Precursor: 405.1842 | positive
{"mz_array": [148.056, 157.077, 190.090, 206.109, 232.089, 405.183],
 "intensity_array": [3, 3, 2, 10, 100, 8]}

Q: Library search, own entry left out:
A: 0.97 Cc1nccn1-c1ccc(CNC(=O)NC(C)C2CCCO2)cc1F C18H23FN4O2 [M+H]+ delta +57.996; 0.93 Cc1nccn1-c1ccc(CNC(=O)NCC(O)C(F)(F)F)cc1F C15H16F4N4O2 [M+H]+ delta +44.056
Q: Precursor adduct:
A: [M+H]+
Q: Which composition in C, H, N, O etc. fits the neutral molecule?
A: C22H21FN6O
Q: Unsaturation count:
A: 15
Q: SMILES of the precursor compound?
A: Cc1nccn1-c1ccc(CNC(=O)NCc2ccc(-c3ccn[nH]3)cc2)cc1F
Q: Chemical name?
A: 3-{[3-fluoro-4-(2-methyl-1H-imidazol-1-yl)phenyl]methyl}-1-{[4-(1H-pyrazol-5-yl)phenyl]methyl}urea
Q: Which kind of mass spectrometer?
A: Bruker timsTOF Pro 2
Q: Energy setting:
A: 40 eV
Q: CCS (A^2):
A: 185.8
